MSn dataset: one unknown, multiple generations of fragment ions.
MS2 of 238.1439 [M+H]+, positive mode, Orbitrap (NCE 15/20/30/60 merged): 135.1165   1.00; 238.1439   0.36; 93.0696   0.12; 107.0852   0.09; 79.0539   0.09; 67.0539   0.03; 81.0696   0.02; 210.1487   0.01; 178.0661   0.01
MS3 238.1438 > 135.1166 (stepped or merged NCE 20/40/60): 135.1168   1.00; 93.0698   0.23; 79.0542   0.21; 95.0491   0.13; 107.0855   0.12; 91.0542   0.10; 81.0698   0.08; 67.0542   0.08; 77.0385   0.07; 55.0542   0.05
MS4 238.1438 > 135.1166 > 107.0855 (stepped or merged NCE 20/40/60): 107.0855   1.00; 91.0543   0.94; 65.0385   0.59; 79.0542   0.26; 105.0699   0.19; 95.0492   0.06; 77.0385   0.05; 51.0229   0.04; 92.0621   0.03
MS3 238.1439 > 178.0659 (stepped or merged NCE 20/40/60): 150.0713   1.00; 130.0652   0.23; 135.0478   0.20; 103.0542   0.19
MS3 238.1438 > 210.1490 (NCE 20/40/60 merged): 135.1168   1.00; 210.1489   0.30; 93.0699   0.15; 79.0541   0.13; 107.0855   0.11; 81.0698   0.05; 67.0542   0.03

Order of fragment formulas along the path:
C13H20NO3+ -(C3H5NO3)-> C10H15+ -(C2H4)-> C8H11+
C13H20NO3+ -(H12O3)-> C13H8N+
C13H20NO3+ -(CO)-> C12H20NO2+
What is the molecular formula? C13H19NO3. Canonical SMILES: O=C(O)CNC(=O)C12CC3CC(CC(C3)C1)C2.
